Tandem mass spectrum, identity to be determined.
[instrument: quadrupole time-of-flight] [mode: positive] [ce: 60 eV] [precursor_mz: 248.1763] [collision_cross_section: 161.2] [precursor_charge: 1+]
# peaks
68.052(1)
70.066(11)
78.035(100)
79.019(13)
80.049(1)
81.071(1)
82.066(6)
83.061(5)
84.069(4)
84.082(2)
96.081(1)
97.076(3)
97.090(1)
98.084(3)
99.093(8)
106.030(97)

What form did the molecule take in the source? [M+H]+
Give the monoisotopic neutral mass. 247.1685
Report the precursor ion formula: C14H22N3O+
Major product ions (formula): 106.030 C6H4NO+; 99.093 C5H11N2+; 84.069 C4H8N2+; 83.061 C4H7N2+; 82.066 C5H8N+; 79.019 C5H3O+; 78.035 C5H4N+; 70.066 C4H8N+
Looking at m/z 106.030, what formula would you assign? C6H4NO+
Which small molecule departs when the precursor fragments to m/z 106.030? C8H18N2
Neutral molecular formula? C14H21N3O
Total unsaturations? 6
Anyone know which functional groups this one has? tertiary amine, nitrile, piperazine, furan
Putative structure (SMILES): CC(C)C1CN(C)CCN1Cc1ccc(C#N)o1
Identify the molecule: 5-{[4-methyl-2-(propan-2-yl)piperazin-1-yl]methyl}furan-2-carbonitrile
